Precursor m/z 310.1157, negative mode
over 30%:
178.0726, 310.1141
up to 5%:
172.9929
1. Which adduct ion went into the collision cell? [M-H]-
2. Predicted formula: C12H17N5O5
3. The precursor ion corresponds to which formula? C12H16N5O5-
4. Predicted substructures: alcohol, imidazole, pyrimidine
5. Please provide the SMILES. CN(C)c1nc(=O)c2ncn(C3OC(CO)C(O)C3O)c2[nH]1
6. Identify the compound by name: N,N-Dimethylguanosine
7. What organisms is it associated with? Lactobacillus acidophilus
8. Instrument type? Orbitrap ID-X
9. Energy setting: NCE 20
